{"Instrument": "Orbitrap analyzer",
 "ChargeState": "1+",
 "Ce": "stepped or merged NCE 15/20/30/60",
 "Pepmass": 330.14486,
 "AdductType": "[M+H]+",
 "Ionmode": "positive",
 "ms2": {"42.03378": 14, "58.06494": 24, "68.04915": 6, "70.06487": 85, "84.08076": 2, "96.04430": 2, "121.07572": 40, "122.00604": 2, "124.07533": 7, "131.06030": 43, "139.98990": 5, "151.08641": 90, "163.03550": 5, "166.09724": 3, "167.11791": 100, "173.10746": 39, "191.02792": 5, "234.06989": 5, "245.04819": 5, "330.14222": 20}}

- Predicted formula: C17H19N3O4
- Write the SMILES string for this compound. COC(=O)c1ccc(C(=O)NCc2nn(C)c3c2COCC3)cc1
